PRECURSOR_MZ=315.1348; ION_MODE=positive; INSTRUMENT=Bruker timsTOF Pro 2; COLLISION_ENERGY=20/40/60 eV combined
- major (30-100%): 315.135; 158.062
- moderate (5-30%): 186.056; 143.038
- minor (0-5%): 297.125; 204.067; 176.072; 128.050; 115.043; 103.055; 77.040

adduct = [M+H]+
formula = C17H18N2O4
precursor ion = C17H19N2O4+
smiles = COc1ccc2nc(C(=O)N3CCCC(C(=O)O)C3)ccc2c1
